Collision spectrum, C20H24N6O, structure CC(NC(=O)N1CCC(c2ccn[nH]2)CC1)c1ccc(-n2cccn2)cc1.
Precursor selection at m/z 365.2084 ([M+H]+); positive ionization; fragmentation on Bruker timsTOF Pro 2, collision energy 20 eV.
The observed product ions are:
{171.093|100(C11H11N2+) 178.098|32(C9H12N3O+) 195.125|27(C9H15N4O+)}
